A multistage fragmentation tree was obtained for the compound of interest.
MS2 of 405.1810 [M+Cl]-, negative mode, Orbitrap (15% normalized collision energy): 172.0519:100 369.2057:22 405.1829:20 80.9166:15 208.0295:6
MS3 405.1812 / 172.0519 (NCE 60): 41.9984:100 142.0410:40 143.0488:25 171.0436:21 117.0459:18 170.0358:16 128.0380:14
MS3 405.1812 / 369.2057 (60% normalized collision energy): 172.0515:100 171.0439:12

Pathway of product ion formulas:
C19H26ClN6O2-, minus C10H20ClN3O gives C9H6N3O-
C19H26ClN6O2-, minus ClH gives C19H25N6O2-
Q: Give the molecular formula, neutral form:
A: C19H26N6O2
Q: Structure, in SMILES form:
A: CCN1CCN(C2CCN(C(=O)Nc3ccc(C)c4cn[nH]c34)CC2)C1=O
